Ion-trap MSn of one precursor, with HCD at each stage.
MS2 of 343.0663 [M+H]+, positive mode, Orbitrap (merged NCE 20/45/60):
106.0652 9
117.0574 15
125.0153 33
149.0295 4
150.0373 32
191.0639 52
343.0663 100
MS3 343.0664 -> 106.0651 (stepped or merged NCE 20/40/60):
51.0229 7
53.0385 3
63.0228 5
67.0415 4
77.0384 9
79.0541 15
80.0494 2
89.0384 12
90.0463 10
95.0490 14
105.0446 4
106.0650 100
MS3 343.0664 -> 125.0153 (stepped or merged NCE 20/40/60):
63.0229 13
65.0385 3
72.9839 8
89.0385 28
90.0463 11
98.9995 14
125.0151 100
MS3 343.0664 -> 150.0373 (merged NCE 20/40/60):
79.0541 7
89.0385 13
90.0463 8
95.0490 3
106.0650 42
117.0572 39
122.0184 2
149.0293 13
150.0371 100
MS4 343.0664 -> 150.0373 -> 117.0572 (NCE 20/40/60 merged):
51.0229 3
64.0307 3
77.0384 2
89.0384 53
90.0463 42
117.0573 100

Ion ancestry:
C18H16ClN2OS+ -(C11H8ClNOS)-> C7H8N+
C18H16ClN2OS+ -(C11H10N2OS)-> C7H6Cl+
Formula: C18H15ClN2OS
Smiles: Clc1ccc(CC(=O)Nc2cccc(-c3csc(C)n3)c2)cc1
